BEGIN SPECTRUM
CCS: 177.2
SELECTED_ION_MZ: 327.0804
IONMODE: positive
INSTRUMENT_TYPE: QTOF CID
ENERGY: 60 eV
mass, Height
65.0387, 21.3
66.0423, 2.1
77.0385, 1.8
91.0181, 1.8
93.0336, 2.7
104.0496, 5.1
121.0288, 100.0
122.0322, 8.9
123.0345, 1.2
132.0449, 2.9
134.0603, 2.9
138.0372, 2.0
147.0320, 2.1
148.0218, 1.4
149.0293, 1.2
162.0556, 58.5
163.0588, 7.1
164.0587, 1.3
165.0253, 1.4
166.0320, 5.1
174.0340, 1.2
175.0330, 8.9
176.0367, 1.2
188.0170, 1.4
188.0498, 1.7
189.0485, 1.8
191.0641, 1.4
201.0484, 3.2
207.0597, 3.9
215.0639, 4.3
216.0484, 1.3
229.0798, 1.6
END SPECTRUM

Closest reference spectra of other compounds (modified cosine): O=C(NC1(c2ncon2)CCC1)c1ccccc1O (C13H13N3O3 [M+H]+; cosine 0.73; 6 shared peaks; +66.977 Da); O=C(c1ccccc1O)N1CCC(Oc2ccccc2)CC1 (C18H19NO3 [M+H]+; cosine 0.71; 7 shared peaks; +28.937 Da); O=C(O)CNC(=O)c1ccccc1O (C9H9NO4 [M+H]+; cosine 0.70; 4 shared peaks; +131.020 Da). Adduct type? [M+H]+. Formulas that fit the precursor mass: C17H14N2O3S (+1.9 ppm), C14H13ClF2N4O (-4.5 ppm), C15H13F3N2OS (+9.4 ppm); 86 CHNOPSFCl formulas within 10 ppm. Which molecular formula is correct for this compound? C17H14N2O3S. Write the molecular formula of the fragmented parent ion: C17H15N2O3S+. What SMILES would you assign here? Cc1nc(Oc2ccc3c(c2)OCO3)c2c3c(sc2n1)CCC3.
